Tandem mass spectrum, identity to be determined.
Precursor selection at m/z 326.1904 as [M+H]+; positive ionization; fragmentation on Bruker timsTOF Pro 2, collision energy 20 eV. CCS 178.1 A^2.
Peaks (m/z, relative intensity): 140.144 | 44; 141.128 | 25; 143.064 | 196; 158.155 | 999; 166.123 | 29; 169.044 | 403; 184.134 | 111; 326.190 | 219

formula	C16H27N3O2S
smiles	Cc1cnc(CCNC(=O)N2CCCC2(CO)CC(C)C)s1
